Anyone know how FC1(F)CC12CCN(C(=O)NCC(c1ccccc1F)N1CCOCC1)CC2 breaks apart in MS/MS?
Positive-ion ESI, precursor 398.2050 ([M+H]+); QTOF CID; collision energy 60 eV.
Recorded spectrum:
65.0201 5 C2H3F2+
67.0546 7 C5H7+
79.0546 5 C6H7+
85.0452 12 C5H6F+
88.0761 5 C4H10NO+
91.0546 41 C7H7+
95.0294 12 C6H4F+
96.0369 5
97.0453 6 C6H6F+
103.0360 10 C5H5F2+
106.0655 5 C7H8N+
109.0454 95
111.0610 100
117.0517 5 C6H7F2+
126.0720 6
131.0674 5 C7H9F2+
146.0410 17 C6H6F2NO+
146.0785 4 C7H10F2N+
154.0668 5 C8H9FNO+
174.0736 33
